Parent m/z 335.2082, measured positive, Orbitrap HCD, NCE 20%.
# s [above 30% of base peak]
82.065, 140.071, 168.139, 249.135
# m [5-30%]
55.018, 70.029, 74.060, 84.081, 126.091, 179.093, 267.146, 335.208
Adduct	[M+H]+
Neutral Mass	334.2005
Formula	C17H26N4O3
Fragments	267.146 C12H19N4O3+, 249.135 C12H17N4O2+, 179.093 C8H11N4O+, 168.139 C10H18NO+, 140.071 C7H10NO2+, 126.091 C7H12NO+, 84.081 C5H10N+, 82.065 C5H8N+
Diagnostic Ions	84.081 = tetrahydropyridinium (piperidine type)
Groups	amide; alcohol; piperidine
Smiles	O=C(c1cn(C2CCC2O)nn1)N1CCC(OC2CCCC2)CC1
